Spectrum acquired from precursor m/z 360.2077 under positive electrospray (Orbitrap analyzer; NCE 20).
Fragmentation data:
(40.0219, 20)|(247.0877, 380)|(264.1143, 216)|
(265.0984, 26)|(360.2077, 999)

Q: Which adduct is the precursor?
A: [M+H]+
Q: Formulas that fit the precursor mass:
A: C20H26FN3O2 (-1.3 ppm), C11H28F2N7O2P (-1.7 ppm), C22H30ClNO (-3.3 ppm), C11H29N5O8 (-3.3 ppm), C15H29N5O3S (+3.7 ppm); 20 CHNOPSFCl formulas within 5 ppm
Q: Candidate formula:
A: C20H26FN3O2
Q: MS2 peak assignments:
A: 264.1143 C13H15FN3O2+, 247.0877 C13H12FN2O2+
Q: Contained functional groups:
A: amide; benzene ring; pyrazole; aryl fluoride
Q: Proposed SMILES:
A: CCCOc1cn(-c2ccc(F)cc2)nc1C(=O)NC1CCCCC1C
